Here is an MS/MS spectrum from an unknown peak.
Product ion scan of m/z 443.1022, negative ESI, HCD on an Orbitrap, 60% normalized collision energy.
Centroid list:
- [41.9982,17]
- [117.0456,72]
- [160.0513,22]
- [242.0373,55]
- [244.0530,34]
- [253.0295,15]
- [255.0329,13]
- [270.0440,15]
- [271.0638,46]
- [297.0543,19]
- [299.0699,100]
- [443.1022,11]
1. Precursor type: [M-H]-
2. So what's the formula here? C23H17ClN6O2
3. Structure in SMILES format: c1(-c2ccccc2Cl)cc2nc3c(c(=O)n2[nH]1)CCN(C(=O)c1ccc2nc[nH]c2c1)C3
